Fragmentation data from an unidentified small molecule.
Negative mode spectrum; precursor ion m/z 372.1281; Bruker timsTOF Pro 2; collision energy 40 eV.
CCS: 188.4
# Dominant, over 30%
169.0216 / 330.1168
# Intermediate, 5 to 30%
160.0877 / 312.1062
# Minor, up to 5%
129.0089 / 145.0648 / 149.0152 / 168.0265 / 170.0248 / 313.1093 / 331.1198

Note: [M-H]- assumed; M = 372.1281 + 1.0073 = 373.1354 Da.
Formula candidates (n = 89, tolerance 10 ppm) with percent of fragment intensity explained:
C19H21FN3O2P -0.4 ppm, 98%
C9H19F3N9O2P +0.6 ppm, 98%
C18H17F2N5O2 +0.9 ppm, 98%
C15H18F3N5O3 -2.1 ppm, 98%
C21H16FN5O +4.0 ppm, 98%
Tie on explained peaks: C18H17F2N5O2 vs C15H18F3N5O3. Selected C18H17F2N5O2 at +0.9 ppm, RDBE 12.
Fragment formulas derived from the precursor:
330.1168 C16H14F2N5O-, loss of ketene (C2H2O)
312.1062 C16H12F2N5-, loss of C2H4O2
169.0216 C7H3F2N2O-, loss of C11H13N3O
160.0877 C9H10N3-, loss of C9H6F2N2O2
Substructures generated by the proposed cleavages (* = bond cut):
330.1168 *Nc1cc(F)c(F)cc1NC(=O)c1cc(C)nc2c1c(C)nn2C
160.0877 *c1cc(C)nc2c1c(C)nn2C
Match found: C18H17F2N5O2 / CC(=O)Nc1cc(F)c(F)cc1NC(=O)c1cc(C)nc2c1c(C)nn2C
